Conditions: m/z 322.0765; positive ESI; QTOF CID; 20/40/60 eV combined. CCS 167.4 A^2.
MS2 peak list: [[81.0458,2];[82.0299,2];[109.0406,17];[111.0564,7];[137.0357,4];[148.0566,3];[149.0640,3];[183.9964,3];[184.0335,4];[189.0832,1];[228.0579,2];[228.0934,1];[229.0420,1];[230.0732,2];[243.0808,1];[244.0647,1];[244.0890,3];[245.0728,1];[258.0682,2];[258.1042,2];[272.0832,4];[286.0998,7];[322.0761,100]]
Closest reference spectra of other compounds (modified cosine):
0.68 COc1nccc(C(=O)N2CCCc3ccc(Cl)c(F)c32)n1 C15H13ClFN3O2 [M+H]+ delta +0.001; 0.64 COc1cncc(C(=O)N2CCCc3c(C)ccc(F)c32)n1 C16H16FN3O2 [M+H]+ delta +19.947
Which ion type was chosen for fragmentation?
[M+H]+
Formulas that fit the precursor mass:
C16H17ClNO2P (+2.1 ppm), C9H15ClF3N3O4 (-3.4 ppm), C15H13ClFN3O2 (+3.7 ppm), C11H11F4N5S (+6.5 ppm), C8H18F2N3O4PS (-9.8 ppm); 70 CHNOPSFCl formulas within 10 ppm
Deduce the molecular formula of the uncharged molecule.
C15H13ClFN3O2
Best-matching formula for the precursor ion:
C15H14ClFN3O2+
How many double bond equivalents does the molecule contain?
10
Any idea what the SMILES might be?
COc1cncc(C(=O)N2CCCc3ccc(F)c(Cl)c32)n1
